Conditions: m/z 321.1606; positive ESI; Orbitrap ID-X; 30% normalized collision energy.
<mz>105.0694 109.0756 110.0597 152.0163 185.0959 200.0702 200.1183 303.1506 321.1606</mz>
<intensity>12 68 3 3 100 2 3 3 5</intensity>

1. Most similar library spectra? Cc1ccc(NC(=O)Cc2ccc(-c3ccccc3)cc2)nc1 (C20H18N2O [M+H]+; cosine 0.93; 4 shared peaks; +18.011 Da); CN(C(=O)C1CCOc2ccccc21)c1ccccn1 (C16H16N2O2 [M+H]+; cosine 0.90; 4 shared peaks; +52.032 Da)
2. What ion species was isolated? [M+H]+
3. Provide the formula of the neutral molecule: C20H20N2O2
4. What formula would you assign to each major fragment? 185.0959 C13H13O+; 109.0756 C6H9N2+
5. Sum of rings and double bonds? 12
6. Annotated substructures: amide; methoxy; benzene ring; pyridine
7. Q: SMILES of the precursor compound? COc1ccc2cc(C(C)C(=O)NCc3ccccn3)ccc2c1
